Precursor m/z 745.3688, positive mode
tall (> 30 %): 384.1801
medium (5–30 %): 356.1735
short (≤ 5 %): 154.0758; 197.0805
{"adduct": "[2M+Na]+", "formula": "C21H23N5O", "precursor_ion": "C42H46N10NaO2+", "fragments": "384.1801 C21H23N5NaO+", "smiles": "Cc1ccc(Cc2nnn(CC(=O)NC(c3ccccc3)C3CC3)n2)cc1", "instrument": "Bruker timsTOF Pro 2", "collision_energy": "20/40/60 eV combined", "ccs": "269.3"}
